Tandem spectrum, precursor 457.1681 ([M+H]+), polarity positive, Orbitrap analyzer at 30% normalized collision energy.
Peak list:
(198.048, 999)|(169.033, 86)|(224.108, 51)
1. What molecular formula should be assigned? C23H22F2N4O4
2. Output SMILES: O=C(O)CC1CCC(c2ccc(NC(=O)c3nnc(Nc4ccc(F)c(F)c4)o3)cc2)CC1
